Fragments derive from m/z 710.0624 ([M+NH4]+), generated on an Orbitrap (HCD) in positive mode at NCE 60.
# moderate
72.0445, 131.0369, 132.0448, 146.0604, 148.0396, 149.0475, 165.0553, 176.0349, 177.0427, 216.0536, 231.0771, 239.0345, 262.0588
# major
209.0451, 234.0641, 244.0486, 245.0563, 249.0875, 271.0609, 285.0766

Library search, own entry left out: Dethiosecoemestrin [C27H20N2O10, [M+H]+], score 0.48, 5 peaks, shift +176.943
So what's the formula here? C28H24N2O11S4
Chemical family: Diphenylethers
Connectivity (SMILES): COc1ccc(C(=O)OC2C=COC=C3C2N2C(=O)C4(OC)SSSSC2(C(=O)N4C)C3O)cc1Oc1cc(C=O)ccc1O
